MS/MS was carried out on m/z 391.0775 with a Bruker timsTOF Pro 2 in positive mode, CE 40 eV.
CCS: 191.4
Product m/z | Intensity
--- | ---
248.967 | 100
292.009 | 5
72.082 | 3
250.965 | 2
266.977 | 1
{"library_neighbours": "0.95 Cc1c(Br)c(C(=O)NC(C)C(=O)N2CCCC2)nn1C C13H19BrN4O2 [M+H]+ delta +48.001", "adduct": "[M+H]+", "formula": "C17H19BrN4O2", "fragments": "292.009 C12H11BrN3O+; 248.967 C10H6BrN2O+; 72.082 C4H10N+", "smiles": "CC(NC(=O)c1ccn(-c2cccc(Br)c2)n1)C(=O)N1CCCC1"}
